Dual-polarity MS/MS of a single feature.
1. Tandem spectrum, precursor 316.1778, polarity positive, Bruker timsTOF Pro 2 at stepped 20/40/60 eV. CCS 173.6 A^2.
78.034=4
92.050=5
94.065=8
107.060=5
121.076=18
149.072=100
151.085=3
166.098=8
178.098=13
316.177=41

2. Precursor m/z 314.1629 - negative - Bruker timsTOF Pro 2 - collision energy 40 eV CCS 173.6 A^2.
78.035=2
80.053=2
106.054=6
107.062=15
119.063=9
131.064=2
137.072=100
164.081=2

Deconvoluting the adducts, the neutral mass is 315.1705 from 316.1778 as [M+H]+, 315.1702 from 314.1629 as [M-H]-.
Question: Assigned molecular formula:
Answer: C16H21N5O2
Question: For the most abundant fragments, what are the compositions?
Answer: from the [M+H]+ precursor, 178.098 C9H12N3O+; 166.098 C8H12N3O+; 149.072 C8H9N2O+; 121.076 C7H9N2+; 94.065 C6H8N+
Question: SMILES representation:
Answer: CN(C)c1ccncc1C(=O)NCC1CCOC1c1cn[nH]c1
